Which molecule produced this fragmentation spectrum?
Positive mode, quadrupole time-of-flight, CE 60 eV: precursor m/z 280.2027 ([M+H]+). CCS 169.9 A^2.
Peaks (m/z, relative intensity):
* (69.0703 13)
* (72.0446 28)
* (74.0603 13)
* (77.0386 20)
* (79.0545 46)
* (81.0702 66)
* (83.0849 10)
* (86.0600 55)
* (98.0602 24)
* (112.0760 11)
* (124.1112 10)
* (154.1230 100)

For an [M+H]+ ion, the uncharged species has mass 280.2027 - 1.0073 = 279.1954 Da.
Q: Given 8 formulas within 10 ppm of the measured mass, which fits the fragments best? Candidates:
C8H25N9S +0.2 ppm, 83%
C12H26FN3O3 -1.4 ppm, 30%
C15H25N3O2 +2.7 ppm, 100%
C10H26ClN7 +5.7 ppm, 30%
C8H22FN9O +8.2 ppm, 83%
Given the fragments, C15H25N3O2 is the most plausible formula (+2.7 ppm; RDBE 5).
Going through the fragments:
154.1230 C9H16NO+, loss of C6H10N2O
98.0602 C5H8NO+, loss of C10H18N2O
86.0600 C4H8NO+, loss of C11H18N2O
81.0702 C6H9+, loss of C9H17N3O2
79.0545 C6H7+, loss of C9H19N3O2
77.0386 C6H5+, loss of C9H21N3O2
72.0446 C3H6NO+, loss of C12H20N2O
Bond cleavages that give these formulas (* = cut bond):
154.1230 *CN1CCOC2CCCCC21
81.0702 *C1CCCCC1*
79.0545 *C1CCCCC1*
This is 4-[(5-tert-butyl-1,2,4-oxadiazol-3-yl)methyl]-octahydro-2H-1,4-benzoxazine (C15H25N3O2): CC(C)(C)c1nc(CN2CCOC3CCCCC32)no1
